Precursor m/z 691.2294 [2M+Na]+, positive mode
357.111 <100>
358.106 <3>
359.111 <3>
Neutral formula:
C14H18N6O2S
In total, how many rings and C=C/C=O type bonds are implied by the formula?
9
MS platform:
Bruker timsTOF Pro 2
Collision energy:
40 eV
CCS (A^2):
239.3
